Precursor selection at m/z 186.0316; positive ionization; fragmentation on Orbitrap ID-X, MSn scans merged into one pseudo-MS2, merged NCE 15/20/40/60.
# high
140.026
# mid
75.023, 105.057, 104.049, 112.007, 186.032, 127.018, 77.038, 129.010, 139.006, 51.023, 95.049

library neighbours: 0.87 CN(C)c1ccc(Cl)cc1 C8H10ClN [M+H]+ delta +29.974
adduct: [M+H]+
formula: C8H8ClNO2
rdbe: 5
smiles: c1cc(NCC(=O)O)ccc1Cl
